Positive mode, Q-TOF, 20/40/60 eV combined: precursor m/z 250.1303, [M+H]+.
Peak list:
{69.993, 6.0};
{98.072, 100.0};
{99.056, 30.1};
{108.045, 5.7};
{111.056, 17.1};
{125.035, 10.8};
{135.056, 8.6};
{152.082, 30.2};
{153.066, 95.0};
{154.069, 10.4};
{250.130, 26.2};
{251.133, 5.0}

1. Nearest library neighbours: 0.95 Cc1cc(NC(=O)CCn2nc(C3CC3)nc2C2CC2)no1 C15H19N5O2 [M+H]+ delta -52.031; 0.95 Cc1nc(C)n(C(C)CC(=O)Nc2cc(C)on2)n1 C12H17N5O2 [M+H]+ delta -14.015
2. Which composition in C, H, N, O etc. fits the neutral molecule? C11H15N5O2
3. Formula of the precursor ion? C11H16N5O2+
4. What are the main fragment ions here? 153.066 C7H9N2O2+, 152.082 C7H10N3O+, 111.056 C5H7N2O+, 99.056 C4H7N2O+, 98.072 C4H8N3+
5. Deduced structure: Cc1nc(C)n(CCC(=O)Nc2cc(C)on2)n1
